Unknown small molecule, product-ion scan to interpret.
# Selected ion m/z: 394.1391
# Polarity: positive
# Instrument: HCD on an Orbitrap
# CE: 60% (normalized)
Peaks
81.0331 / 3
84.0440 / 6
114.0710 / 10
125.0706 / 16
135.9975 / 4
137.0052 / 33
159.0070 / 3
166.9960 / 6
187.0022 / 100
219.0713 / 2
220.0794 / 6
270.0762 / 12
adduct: [M+H]+
formula: C19H21F2N3O2S
smiles: Cc1cc(OC2CCCN(C(=O)c3ccccc3SC(F)F)C2)nc(C)n1
